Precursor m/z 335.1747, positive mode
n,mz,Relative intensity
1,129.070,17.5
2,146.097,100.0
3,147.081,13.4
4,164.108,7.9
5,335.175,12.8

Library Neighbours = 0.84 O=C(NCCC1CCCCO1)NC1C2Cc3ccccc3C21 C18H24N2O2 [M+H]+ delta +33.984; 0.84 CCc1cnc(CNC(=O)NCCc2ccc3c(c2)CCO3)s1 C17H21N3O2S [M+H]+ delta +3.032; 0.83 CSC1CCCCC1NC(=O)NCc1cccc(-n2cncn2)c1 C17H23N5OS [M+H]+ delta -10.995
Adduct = [M+H]+
Neutral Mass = 334.1681
Candidate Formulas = C21H22N2O2 (-2.1 ppm), C17H18N8 (+5.9 ppm), C13H26F4N2OS (-8.3 ppm); 37 CHNOPSFCl formulas within 10 ppm
Formula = C21H22N2O2
Precursor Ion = C21H23N2O2+
Fragments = 147.081 C10H11O+, 146.097 C10H12N+, 129.070 C10H9+
Groups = urea, benzene ring
Smiles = CC(NC(=O)NC1C2Cc3ccccc3C21)C1COc2ccccc21
Instrument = Bruker timsTOF Pro 2
Collision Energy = 20 eV
Ccs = 177.2
